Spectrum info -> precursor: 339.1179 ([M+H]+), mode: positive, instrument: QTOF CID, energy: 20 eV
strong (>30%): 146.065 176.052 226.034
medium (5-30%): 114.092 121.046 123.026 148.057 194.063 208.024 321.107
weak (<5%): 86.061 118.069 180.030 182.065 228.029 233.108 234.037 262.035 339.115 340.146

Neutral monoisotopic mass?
338.1100
Formula, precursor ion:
C16H20FN2O3S+
Fragment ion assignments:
321.107 C16H18FN2O2S+; 226.034 C10H9FNO2S+; 208.024 C10H7FNOS+; 148.057 C9H7FN+; 146.065 C6H12NOS+
The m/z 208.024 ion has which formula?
C10H7FNOS+
Annotated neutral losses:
H2O (water) to 321.107
What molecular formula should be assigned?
C16H19FN2O3S
From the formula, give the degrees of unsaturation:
8
Detected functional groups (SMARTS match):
amide, benzene ring, aryl fluoride
Candidate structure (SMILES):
CCCNC(=O)C(C)S(=O)Cc1coc(-c2cccc(F)c2)n1
